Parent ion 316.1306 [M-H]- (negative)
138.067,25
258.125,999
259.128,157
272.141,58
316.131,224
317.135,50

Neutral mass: 317.1376. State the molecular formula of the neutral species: C16H19N3O4. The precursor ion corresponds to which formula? C16H18N3O4-. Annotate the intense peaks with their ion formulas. 272.141 C15H18N3O2-, 258.125 C14H16N3O2-. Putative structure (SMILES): Cc1c(C(=O)NCCc2ccc(OCC(=O)O)cc2)cnn1C. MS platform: Bruker timsTOF Pro 2. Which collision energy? 20 eV. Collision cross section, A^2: 170.7.
